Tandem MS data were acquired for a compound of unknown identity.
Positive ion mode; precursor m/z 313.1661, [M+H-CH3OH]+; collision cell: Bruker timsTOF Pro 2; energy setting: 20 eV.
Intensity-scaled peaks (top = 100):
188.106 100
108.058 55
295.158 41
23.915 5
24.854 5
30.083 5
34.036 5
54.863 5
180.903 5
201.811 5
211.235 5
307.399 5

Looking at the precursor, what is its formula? C17H21N4O2+
Determine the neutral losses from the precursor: H2O (water) to 295.158
Anyone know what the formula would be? C18H24N4O3
Annotation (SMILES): COc1ccc(C(=O)N2CCC(NCc3ncc[nH]3)CC2)c(OC)c1
